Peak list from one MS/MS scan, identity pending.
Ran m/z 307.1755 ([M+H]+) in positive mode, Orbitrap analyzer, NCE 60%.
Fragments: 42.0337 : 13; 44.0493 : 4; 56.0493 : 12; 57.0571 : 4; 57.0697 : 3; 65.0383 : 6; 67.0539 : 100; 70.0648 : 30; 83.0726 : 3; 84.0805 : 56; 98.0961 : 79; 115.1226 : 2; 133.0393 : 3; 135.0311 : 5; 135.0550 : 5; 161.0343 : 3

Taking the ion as [M+H]+, the neutral mass is 307.1755 - 1.0073 = 306.1682 Da.
How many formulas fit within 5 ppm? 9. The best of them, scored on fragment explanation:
C9H23N8O2P +0.2 ppm, 95%
C10H23ClN8O -0.4 ppm, 96%
C13H24F2N4S -2.5 ppm, 95%
C15H25ClF2N2 +2.6 ppm, 95%
C15H22N4O3 -3.2 ppm, 100%
Assigned: C15H22N4O3; ppm error -3.2; rings + double bonds 7.
My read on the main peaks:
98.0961 C6H12N+, loss of C9H11N3O3
84.0805 C5H10N+, loss of C10H13N3O3
70.0648 C4H8N+, loss of C11H15N3O3
67.0539 C5H7+, loss of C10H16N4O3
65.0383 C5H5+, loss of C10H18N4O3
56.0493 C3H6N+, loss of C12H17N3O3
42.0337 C2H4N+, loss of C13H19N3O3
Explained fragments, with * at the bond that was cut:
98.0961 *CC1(NC)CCC1
84.0805 *C1(NC)CCC1
70.0648 *NC1(*)CCC1
67.0539 *CC1(*)CCC1
The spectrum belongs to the C15H22N4O3 compound CNC1(CNC(=O)Nc2cccc(NC(=O)OC)c2)CCC1.
